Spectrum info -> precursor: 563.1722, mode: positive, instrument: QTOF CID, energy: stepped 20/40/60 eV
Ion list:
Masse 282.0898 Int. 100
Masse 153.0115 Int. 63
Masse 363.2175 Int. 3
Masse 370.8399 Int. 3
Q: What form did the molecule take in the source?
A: [2M+H]+
Q: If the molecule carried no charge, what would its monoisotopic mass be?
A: 281.0819
Q: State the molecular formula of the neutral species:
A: C14H16ClNO3
Q: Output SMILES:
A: Cc1cc(Cl)ccc1C(=O)N1CCCC1CC(=O)O
